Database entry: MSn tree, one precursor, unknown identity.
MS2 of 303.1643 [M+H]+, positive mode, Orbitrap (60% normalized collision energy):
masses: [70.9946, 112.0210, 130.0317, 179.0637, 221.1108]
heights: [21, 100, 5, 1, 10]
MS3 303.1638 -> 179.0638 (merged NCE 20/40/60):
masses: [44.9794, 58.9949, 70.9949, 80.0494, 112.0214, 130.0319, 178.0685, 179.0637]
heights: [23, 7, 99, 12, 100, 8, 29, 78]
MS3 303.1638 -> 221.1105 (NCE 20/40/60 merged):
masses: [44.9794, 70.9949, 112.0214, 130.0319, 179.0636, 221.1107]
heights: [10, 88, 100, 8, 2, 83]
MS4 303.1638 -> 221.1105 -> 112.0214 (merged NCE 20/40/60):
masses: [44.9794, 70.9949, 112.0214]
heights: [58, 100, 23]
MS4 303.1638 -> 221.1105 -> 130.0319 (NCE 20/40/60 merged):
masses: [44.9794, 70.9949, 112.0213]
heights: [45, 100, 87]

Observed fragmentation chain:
C16H23N4S+ -(C7H12N2)-> C9H11N2S+
C16H23N4S+ -(C4H6N2)-> C12H17N2S+ -(C7H11N)-> C5H6NS+
Formula	C16H22N4S
Smiles	n1(C2CC3CCC(C2)N3Cc2csc(C)n2)cc(C)cn1
